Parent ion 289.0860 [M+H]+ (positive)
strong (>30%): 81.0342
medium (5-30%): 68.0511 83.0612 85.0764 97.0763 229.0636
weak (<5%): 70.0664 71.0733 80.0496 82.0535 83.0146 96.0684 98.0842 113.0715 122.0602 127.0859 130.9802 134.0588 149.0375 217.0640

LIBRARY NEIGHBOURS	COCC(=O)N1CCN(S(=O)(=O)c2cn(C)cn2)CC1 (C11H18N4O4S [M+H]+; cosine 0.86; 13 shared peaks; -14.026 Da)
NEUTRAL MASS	288.0780
FORMULA	C11H16N2O5S
SMILES	COCC(=O)N1CCN(S(=O)(=O)c2ccco2)CC1
NAME	1-[4-(furan-2-sulfonyl)piperazin-1-yl]-2-methoxyethan-1-one
INSTRUMENT	Bruker timsTOF Pro 2
COLLISION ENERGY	40 eV
CCS	158.1
